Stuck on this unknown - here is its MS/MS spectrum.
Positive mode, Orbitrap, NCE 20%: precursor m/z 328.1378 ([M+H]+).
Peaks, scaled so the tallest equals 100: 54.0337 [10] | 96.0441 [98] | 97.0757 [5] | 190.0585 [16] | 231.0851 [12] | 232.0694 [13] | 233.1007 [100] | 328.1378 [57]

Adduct [M+H]+ -> M = 328.1378 - 1.0073 = 327.1305 Da
Within 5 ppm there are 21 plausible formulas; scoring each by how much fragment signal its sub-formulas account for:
C14H16F3N5O -0.5 ppm, 100%
C9H22N5O6P -0.8 ppm, 100%
C9H22FN7OS2 -1.8 ppm, 100%
C11H23ClFN5OS +2.9 ppm, 100%
C14H16F3N5O and C9H22N5O6P tie on the fragments. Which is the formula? C14H16F3N5O (-0.5 ppm, RDBE 8).
Here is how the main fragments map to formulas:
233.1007 C9H12F3N4+, loss of C5H5NO
231.0851 C9H10F3N4+, loss of C5H7NO
190.0585 C7H7F3N3+, loss of C7H10N2O
97.0757 C5H9N2+, loss of C9H8F3N3O
96.0441 C5H6NO+, loss of C9H11F3N4
54.0337 C3H4N+, loss of C11H13F3N4O
Fragment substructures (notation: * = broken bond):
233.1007 *N1CCN(c2nccc(C(F)(F)F)n2)CC1
231.0851 *N1CCN(c2nccc(C(F)(F)F)n2)CC1
97.0757 *CN1CCN(*)CC1
96.0441 *Cc1cnoc1C
Conclusion: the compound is Cc1oncc1CN1CCN(c2nccc(C(F)(F)F)n2)CC1, formula C14H16F3N5O.
